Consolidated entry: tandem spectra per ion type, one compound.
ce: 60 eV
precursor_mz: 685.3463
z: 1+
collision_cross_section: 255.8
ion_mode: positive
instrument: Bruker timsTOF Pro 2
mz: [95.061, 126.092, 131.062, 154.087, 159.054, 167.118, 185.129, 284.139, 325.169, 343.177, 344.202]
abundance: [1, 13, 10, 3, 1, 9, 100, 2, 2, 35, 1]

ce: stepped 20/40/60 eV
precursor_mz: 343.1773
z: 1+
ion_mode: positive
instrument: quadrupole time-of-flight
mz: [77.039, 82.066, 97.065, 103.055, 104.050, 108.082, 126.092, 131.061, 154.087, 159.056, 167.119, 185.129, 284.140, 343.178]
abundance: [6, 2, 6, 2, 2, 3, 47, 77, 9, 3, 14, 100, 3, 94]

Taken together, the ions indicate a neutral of 342.1695 from 685.3463 as [2M+H]+, 342.1700 from 343.1773 as [M+H]+.
{"formula": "C18H22N4O3", "fragments": "from the [M+H]+ precursor, 185.129 C9H17N2O2+; 167.119 C9H15N2O+; 154.087 C8H12NO2+; 131.061 C8H7N2+; 126.092 C7H12NO+", "smiles": "CNC(=O)C12CCOCC1CN(C(=O)Cc1ccc3cn[nH]c3c1)C2"}
